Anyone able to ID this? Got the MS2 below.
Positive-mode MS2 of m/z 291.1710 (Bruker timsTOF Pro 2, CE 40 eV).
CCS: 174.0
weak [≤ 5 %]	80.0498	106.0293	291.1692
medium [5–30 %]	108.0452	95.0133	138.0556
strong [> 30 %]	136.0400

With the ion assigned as [M+H]+, the free molecule has mass 291.1710 - 1.0073 = 290.1637.
Entry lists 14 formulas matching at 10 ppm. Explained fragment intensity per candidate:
C9H22N8OS 0.0 ppm, 13%
C16H22N2O3 +2.3 ppm, 100%
C10H23N6O2P +5.9 ppm, 29%
C9H19FN8O2 +7.7 ppm, 29%
Result: C16H22N2O3 explains the most MS/MS signal at +2.3 ppm, RDBE 7.
Assigned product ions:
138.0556 C7H8NO2+, loss of C9H15NO
136.0400 C7H6NO2+, loss of C9H17NO
108.0452 C6H6NO+, loss of C10H17NO2
Matched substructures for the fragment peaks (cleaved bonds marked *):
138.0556 *C(=O)c1ccc(OC)nc1
136.0400 *C(=O)c1ccc(OC)nc1
108.0452 *c1ccc(OC)nc1
Formula C16H22N2O3 - structure COc1ccc(C(=O)N2CCC(OCC3CC3)CC2)cn1.
